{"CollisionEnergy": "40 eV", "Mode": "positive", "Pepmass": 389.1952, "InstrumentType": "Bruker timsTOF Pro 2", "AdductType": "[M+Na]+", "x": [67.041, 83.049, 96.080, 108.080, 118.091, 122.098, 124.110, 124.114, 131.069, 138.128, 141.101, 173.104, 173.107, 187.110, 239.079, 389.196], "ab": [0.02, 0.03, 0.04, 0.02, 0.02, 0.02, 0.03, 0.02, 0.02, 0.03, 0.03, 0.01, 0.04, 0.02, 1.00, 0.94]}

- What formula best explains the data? C21H26N4O2
- Rings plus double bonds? 11
- Tentative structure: Cn1cccc1C1CCCN1C(=O)NCc1cccc(C(=O)NC2CC2)c1
- Annotated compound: N-{[3-(cyclopropylcarbamoyl)phenyl]methyl}-2-(1-methyl-1H-pyrrol-2-yl)pyrrolidine-1-carboxamide
